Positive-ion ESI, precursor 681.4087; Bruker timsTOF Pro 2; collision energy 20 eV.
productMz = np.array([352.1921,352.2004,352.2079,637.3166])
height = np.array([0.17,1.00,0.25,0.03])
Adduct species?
[2M+Na]+
So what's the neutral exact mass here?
329.2103
Predicted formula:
C19H27N3O2
